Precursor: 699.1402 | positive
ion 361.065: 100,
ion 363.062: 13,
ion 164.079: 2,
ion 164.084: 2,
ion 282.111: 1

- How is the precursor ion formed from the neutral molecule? [2M+Na]+
- Determine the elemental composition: C15H18N2O3S2
- Which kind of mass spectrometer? Bruker timsTOF Pro 2
- Collision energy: 60 eV
- CCS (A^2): 242.7
